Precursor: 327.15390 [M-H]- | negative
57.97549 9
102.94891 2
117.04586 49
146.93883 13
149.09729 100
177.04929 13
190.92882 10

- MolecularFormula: C19H24N2OS
- What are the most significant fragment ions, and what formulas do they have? 177.04929 C9H9N2S-, 149.09729 C10H13O-, 57.97549 CNS-
- Annotated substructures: aniline nitrogen, benzene ring
- Report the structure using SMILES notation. CC(C)(C)c1ccc(OCCNC(=S)Nc2ccccc2)cc1
- Instrument: Orbitrap ID-X
- CE: NCE 20
